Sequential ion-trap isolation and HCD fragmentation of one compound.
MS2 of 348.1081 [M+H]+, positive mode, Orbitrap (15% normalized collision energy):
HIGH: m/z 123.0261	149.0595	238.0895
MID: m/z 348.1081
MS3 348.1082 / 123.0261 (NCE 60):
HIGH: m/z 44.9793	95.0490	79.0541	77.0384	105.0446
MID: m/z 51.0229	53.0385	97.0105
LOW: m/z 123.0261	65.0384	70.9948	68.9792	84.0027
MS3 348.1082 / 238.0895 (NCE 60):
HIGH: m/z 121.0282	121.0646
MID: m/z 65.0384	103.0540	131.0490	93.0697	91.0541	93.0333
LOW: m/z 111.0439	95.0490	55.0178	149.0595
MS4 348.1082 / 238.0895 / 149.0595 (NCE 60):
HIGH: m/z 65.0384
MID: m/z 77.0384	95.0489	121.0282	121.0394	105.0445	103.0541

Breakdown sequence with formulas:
C18H22NO2S2+, minus C11H15NO2S gives C7H7S+
C18H22NO2S2+, minus C6H6S gives C12H16NO2S+, minus C3H7NS gives C9H9O2+
{"formula": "C18H21NO2S2", "smiles": "CCOc1ccccc1C(=O)N1CCSC(c2cccs2)CC1"}
